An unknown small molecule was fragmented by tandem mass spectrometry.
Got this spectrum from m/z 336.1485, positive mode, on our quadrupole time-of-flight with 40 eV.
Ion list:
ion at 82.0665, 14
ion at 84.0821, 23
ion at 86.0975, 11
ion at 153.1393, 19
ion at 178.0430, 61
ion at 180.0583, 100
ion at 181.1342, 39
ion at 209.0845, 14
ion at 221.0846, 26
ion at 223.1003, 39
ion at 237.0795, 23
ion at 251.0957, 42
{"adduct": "[M+H]+", "neutral_mass": "335.1401", "formula": "C17H22ClN3O2", "groups": "lactam; tertiary amine; benzene ring; aryl chloride", "smiles": "CN1CCCN(C2CCCN(c3ccccc3Cl)C2=O)CC1=O"}
